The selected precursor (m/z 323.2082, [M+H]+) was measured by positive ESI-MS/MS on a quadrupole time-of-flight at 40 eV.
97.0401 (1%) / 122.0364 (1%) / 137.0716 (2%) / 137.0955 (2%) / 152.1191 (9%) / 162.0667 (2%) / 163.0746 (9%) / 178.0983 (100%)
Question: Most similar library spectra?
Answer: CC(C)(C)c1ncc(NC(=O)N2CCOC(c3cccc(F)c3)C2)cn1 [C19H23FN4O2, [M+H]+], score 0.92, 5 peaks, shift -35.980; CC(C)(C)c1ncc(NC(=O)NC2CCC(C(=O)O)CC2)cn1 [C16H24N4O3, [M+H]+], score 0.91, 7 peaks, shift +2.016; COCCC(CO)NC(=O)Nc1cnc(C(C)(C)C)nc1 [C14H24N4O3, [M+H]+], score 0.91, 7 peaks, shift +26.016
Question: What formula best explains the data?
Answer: C16H26N4O3
Question: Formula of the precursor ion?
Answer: C16H27N4O3+
Question: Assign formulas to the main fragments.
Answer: 178.0983 C9H12N3O+, 152.1191 C8H14N3+
Question: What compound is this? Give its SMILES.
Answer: C1(CCO)(CNC(=O)Nc2cnc(C(C)(C)C)nc2)CCOC1
